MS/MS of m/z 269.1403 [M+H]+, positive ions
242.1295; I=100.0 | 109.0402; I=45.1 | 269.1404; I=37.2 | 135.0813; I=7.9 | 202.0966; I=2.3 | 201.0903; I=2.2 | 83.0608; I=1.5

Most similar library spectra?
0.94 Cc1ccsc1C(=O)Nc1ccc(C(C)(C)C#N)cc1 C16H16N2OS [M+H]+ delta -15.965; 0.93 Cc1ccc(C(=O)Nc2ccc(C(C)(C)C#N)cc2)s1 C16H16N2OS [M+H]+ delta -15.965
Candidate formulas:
C15H16N4O (+2.3 ppm), C15H24S2 (+4.0 ppm), C11H24O5S (-5.3 ppm), C14H20O5 (+7.3 ppm), C10H22FN2O3P (-8.1 ppm); 17 CHNOPSFCl formulas within 10 ppm
Assigned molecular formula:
C15H16N4O
Rings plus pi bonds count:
10
Proposed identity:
N-[4-(1-cyano-1-methylethyl)phenyl]-1-methyl-1H-pyrazole-4-carboxamide
Output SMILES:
c1(C(=O)Nc2ccc(C(C)(C)C#N)cc2)cnn(C)c1
Instrument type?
Bruker timsTOF Pro 2
Which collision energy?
20 eV
CCS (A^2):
172.6
